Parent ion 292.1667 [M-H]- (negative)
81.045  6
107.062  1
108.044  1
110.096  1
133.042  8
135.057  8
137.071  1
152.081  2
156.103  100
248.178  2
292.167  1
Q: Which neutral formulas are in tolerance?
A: C15H23N3O3 (+0.1 ppm), C10H24ClN7O (+3.0 ppm), C14H28ClNO3 (-6.1 ppm); 14 CHNOPSFCl formulas within 10 ppm
Q: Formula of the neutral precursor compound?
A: C15H23N3O3
Q: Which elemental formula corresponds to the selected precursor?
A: C15H22N3O3-
Q: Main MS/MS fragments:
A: 156.103 C8H14NO2-, 135.057 C7H7N2O-, 133.042 C7H5N2O-, 81.045 C4H5N2-
Q: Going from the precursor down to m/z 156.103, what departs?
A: C7H8N2O
Q: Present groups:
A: carboxylic acid; amide; piperidine; pyrazole
Q: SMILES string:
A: Cn1nccc1CCC(=O)N1CCCC(CCC(=O)O)C1
Q: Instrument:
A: Bruker timsTOF Pro 2
Q: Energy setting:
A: 40 eV
Q: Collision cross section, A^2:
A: 180.1
